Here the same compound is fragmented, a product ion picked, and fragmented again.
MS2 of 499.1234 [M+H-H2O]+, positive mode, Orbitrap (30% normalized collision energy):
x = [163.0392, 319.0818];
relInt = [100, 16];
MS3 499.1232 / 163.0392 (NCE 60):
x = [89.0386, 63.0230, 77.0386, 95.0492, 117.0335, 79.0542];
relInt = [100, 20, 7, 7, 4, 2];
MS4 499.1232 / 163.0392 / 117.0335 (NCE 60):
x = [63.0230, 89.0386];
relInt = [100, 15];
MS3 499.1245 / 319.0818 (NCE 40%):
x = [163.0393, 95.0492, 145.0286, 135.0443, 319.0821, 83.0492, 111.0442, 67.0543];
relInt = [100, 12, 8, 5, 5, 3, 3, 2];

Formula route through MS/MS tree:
C25H23O11+, minus C16H16O8 gives C9H7O3+, minus CH2O2 gives C8H5O+
C25H23O11+, minus C9H8O4 gives C16H15O7+
Formula: C25H24O12
Np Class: Shikimates and Phenylpropanoids; Phenylpropanoids (C6-C3)
Smiles: O=C(C=Cc1ccc(O)c(O)c1)OC1CC(O)(C(=O)O)CC(OC(=O)C=Cc2ccc(O)c(O)c2)C1O
Name: Dicaffeoylquinic acid
Main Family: Asteraceae
